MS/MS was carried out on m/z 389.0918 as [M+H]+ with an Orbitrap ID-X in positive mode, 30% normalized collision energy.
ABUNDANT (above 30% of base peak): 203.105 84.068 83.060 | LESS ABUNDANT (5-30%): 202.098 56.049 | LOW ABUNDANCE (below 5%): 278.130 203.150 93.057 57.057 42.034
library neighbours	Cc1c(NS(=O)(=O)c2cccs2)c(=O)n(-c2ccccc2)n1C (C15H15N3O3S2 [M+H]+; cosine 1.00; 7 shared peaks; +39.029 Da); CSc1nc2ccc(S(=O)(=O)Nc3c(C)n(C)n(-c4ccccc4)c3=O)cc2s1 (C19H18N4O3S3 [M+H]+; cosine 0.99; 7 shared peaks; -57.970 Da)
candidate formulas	C17H16N4O5S (+1.0 ppm), C15H18FN2O7P (+2.5 ppm), C12H17ClN8O3S (+3.2 ppm), C18H9FN8O2 (+3.3 ppm), C16H27Cl2FOS2 (-4.9 ppm); 100 CHNOPSFCl formulas within 5 ppm
formula	C17H16N4O5S
fragments	202.098 C11H12N3O+, 84.068 C4H8N2+, 83.060 C4H7N2+
groups	nitro, sulfonamide, benzene ring, pyrazole
smiles	Cc1c(NS(=O)(=O)c2ccccc2[N+](=O)[O-])c(=O)n(-c2ccccc2)n1C
